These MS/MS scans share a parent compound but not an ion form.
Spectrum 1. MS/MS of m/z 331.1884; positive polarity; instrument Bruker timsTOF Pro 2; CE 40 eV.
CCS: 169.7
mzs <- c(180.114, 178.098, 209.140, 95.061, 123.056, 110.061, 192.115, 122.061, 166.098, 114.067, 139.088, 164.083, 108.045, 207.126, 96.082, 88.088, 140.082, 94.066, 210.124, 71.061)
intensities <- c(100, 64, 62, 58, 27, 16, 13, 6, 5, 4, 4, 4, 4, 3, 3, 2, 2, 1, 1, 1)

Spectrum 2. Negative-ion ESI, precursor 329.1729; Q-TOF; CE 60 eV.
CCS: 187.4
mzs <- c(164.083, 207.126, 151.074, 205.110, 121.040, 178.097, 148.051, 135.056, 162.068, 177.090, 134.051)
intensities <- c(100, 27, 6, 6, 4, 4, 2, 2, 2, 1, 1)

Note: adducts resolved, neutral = 330.1811 from 331.1884 as [M+H]+; 330.1802 from 329.1729 as [M-H]-.
FORMULA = C16H22N6O2
FRAGMENTS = from the [M-H]- precursor, 207.126 C10H15N4O-, 205.110 C10H13N4O-, 164.083 C8H10N3O-, 121.040 C6H5N2O-
SMILES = c1c(O)nc(N(C)C)nc1C1CCN(C(=O)Cc2ccn(C)n2)C1
NAME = 1-{3-[2-(dimethylamino)-6-hydroxypyrimidin-4-yl]pyrrolidin-1-yl}-2-(1-methyl-1H-pyrazol-3-yl)ethan-1-one
